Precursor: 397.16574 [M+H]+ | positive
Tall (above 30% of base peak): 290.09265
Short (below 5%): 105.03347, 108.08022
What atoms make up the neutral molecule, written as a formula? C24H20N4O2. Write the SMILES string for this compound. C(=O)(Nc1ccccc1C)c1cnn(-c2ccccc2)c1NC(=O)c1ccccc1. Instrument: Orbitrap ID-X. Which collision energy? NCE 20%.
